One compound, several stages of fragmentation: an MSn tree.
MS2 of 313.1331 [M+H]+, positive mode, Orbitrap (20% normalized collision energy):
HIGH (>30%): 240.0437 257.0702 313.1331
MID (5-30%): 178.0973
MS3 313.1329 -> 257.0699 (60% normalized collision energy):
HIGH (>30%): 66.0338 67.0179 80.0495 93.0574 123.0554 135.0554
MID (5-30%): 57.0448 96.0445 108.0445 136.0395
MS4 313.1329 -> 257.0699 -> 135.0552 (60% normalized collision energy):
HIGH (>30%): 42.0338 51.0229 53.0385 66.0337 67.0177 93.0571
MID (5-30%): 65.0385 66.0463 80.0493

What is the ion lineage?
C13H21N4O3S+ -(C4H8)-> C9H13N4O3S+
{"formula": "C13H20N4O3S", "name": "N-(BUTAN-2-YL)-2,5-DIMETHYL-4-(5-METHYL-1,3,4-OXADIAZOL-2-YL)-1H-PYRROLE-3-SULFONAMIDE", "smiles": "Cc1[nH]c(C)c(S(=O)(=O)NC(C)CC)c1-c1nnc(C)o1"}
